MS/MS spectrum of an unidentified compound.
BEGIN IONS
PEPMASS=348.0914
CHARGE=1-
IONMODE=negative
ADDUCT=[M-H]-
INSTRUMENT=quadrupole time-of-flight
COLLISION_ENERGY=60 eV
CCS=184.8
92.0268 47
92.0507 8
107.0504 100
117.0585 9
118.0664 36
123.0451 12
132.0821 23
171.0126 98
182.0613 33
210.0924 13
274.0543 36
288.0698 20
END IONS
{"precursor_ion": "C17H18NO5S-", "formula": "C17H19NO5S", "rdbe": "9", "groups": "carboxylic acid; methoxy; aniline nitrogen; sulfonamide; benzene ring", "smiles": "COc1cccc(S(=O)(=O)Nc2ccc(CC(C)C(=O)O)cc2)c1"}
